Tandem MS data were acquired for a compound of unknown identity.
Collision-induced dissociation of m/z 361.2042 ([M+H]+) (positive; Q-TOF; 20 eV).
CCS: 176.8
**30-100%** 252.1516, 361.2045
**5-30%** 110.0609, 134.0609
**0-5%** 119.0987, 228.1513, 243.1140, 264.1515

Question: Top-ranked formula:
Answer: C19H25FN4O2
Question: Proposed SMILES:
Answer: Cc1ccc(CC(=O)NCC2CC(F)CN2Cc2c(C)noc2C)cn1
